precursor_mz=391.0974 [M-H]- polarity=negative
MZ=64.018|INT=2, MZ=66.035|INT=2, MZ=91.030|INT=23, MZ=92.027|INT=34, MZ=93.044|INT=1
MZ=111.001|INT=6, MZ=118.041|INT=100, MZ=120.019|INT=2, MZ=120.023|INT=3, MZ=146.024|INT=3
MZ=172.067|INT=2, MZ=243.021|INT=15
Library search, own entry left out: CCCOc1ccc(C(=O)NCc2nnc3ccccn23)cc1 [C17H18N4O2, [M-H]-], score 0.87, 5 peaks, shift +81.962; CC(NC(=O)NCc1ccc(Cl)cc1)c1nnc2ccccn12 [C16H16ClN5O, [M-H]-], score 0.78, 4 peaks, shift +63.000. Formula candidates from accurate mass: C21H17ClN4O2 (+1.7 ppm), C12H22F2N2O8S (-4.6 ppm), C16H23ClFN2O4P (-5.4 ppm), C13H14FN10O2P (+6.1 ppm), C11H20F4N6OS2 (-7.5 ppm); 179 CHNOPSFCl formulas within 10 ppm. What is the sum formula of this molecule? C21H17ClN4O2. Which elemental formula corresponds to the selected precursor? C21H16ClN4O2-. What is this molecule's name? 2-[(4-chlorophenyl)methoxy]-N-({[1,2,4]triazolo[4,3-a]pyridin-3-yl}methyl)benzamide. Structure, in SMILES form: O=C(NCc1nnc2ccccn12)c1ccccc1OCc1ccc(Cl)cc1. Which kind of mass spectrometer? Bruker timsTOF Pro 2. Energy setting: 60 eV. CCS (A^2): 190.4.
